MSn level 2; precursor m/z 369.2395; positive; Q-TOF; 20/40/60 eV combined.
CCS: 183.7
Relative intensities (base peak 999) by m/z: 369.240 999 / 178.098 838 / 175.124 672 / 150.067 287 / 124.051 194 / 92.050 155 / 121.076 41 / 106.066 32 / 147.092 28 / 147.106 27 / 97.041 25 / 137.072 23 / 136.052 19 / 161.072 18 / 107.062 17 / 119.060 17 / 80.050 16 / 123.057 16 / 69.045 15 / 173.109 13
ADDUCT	[M+H]+
FORMULA	C20H28N6O
SMILES	O=c1[nH]ccnc1N1CCCC(NC2CCN(Cc3ccncc3)CC2)C1
